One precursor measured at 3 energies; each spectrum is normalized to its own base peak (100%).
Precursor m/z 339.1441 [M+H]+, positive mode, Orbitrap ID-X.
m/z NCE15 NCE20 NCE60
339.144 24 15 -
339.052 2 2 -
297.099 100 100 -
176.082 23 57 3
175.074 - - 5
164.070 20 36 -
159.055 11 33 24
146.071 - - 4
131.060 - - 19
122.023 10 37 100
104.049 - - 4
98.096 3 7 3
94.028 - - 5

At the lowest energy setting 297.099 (C15H13N4O3+) is the base peak; at the highest, 122.023 (C6H4NO2+) is.
Assigned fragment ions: 297.099 C15H13N4O3+, 176.082 C9H10N3O+, 164.070 C9H10NO2+, 159.055 C9H7N2O+, 131.060 C8H7N2+, 122.023 C6H4NO2+. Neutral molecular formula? C18H18N4O3. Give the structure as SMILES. CC(C)Oc1ccc(C(=O)NCc2nccnc2-c2ccco2)cn1.
